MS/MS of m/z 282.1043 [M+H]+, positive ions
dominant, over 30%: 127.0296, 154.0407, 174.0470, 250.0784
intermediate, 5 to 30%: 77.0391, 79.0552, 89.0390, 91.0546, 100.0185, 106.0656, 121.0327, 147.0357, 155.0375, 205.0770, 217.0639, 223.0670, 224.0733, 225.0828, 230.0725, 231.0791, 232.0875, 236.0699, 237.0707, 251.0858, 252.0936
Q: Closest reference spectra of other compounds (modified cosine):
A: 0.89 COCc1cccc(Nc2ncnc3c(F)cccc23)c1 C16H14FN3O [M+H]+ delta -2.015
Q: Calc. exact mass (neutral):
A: 281.0964
Q: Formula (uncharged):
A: C16H12FN3O
Q: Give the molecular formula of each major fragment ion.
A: 252.0936 C15H11FN3+; 251.0858 C15H10FN3+; 250.0784 C15H9FN3+; 127.0296 C8H3N2+; 106.0656 C7H8N+; 100.0185 C7H2N+; 91.0546 C7H7+; 89.0390 C7H5+
Q: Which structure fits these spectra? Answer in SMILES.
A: Fc1cccc2c(Nc3ccc4c(c3)COC4)ncnc12
Q: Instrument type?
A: Bruker timsTOF Pro 2
Q: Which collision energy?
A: 60 eV
Q: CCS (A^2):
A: 165.6
